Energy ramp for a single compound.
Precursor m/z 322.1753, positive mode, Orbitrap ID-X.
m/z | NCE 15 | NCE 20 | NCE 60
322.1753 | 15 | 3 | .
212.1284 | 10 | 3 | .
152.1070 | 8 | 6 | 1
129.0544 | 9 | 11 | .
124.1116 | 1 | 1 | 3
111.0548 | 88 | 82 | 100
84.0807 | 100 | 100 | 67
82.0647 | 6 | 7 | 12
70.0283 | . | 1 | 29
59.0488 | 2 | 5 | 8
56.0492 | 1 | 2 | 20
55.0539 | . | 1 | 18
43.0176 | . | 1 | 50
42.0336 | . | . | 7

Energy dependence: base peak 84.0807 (C5H10N+) at low CE -> 111.0548 (C5H7N2O+) at high CE.
Question: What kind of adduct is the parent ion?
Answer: [M+H]+
Question: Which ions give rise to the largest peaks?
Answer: 212.1284 C11H18NO3+, 129.0544 C6H9O3+, 111.0548 C5H7N2O+, 84.0807 C5H10N+, 82.0647 C5H8N+, 70.0283 C3H4NO+, 56.0492 C3H6N+, 55.0539 C4H7+
Question: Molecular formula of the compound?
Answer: C16H23N3O4
Question: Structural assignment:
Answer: CC(=O)OC(C)(C)C(=O)N1CCC(Oc2ccnc(C)n2)CC1
